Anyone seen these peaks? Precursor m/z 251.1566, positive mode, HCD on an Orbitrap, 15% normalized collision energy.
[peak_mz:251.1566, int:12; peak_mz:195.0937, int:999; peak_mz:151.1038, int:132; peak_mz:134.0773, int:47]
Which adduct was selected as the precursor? [M+H]+
Neutral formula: C11H20F2N2O2
Rings/DBs: 2
Please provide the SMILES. CC(C)(C)OC(=O)NCC1CCC(F)(F)CN1
